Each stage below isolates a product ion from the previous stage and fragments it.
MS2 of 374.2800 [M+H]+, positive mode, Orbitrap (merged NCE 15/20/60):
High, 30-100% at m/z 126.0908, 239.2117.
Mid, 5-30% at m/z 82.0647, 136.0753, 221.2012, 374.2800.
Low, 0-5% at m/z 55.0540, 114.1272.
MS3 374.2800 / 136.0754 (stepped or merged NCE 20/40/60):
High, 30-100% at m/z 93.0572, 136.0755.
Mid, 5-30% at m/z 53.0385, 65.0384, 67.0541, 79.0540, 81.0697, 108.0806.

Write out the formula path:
C22H36N3O2+, minus C14H26N2O gives C8H10NO+
{"formula": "C22H35N3O2", "smiles": "C1CC(CC(=O)NC2CCCCCC2)CCN1C(=O)c1[nH]c(C)c(C)c1C", "name": "N-cycloheptyl-2-[1-(3,4,5-trimethyl-1H-pyrrole-2-carbonyl)piperidin-4-yl]acetamide"}
